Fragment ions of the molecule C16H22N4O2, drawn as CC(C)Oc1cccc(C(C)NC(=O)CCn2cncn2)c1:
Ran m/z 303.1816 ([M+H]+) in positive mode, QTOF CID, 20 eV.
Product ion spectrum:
strong (>30%): 163.112 141.077
medium (5-30%): 303.182 121.065 261.135 72.044
weak (<5%): 124.051 192.103 234.149
